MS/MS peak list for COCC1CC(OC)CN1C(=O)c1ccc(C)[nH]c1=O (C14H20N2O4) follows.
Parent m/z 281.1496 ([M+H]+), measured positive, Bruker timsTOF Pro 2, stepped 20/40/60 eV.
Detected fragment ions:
pic 80.051 / 9 "C5H6N+" | pic 82.066 / 4 "C5H8N+" | pic 108.046 / 15 "C6H6NO+" | pic 114.092 / 9 "C6H12NO+" | pic 136.040 / 100 "C7H6NO2+" | pic 146.118 / 46 "C7H16NO2+" | pic 249.124 / 7 "C13H17N2O3+" | pic 281.150 / 24 "C14H21N2O4+"
CCS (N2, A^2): 163.0
